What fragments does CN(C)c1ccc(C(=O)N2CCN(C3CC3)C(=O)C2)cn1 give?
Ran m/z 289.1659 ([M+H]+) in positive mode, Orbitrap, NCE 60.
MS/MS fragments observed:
strong (>30%): 149.0707
medium (5-30%): 94.0648 121.0758
weak (<5%): 80.0492 92.0492 93.0570 135.0550 139.0863
